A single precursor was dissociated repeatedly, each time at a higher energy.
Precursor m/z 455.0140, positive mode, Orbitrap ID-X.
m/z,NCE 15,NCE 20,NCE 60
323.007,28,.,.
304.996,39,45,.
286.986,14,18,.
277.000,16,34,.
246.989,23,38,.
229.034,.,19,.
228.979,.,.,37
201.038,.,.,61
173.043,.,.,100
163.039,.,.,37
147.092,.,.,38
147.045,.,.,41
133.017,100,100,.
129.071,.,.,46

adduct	[M+H]+
fragments	246.989 C12H7O2S2+; 228.979 C12H5OS2+; 201.038 C12H9OS+; 163.039 C9H7O3+; 147.045 C9H7O2+; 133.017 C4H6ClN2O+
formula	C18H15ClN2O6S2
smiles	Cc1cc2c(cc1CC(=O)c1sccc1S(=O)(=O)Nc1onc(C)c1Cl)OCO2
name	Sitaxsentan
